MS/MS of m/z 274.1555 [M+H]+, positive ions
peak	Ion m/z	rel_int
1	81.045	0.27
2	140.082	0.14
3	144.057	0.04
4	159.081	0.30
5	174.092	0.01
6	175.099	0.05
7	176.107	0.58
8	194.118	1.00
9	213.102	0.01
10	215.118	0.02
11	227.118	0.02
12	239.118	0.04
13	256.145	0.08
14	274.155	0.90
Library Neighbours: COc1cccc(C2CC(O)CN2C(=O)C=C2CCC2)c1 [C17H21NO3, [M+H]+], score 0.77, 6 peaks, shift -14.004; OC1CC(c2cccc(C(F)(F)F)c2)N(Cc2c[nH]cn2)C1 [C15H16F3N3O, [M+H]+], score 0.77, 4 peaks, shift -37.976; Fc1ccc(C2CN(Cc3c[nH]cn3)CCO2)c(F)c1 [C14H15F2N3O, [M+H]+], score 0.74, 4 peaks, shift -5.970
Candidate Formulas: C8H19N9S (-0.7 ppm), C15H19N3O2 (+1.8 ppm), C13H24NO3P (-4.2 ppm), C14H24ClNO2 (-4.9 ppm), C10H20ClN7 (+5.0 ppm); 12 CHNOPSFCl formulas within 10 ppm
Formula: C15H19N3O2
Groups: alcohol, methoxy, tertiary amine, benzene ring, pyrrolidine, imidazole
Smiles: COc1cccc(C2CC(O)CN2Cc2c[nH]cn2)c1
Instrument: Bruker timsTOF Pro 2
Collision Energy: 20 eV
Ccs: 165.0
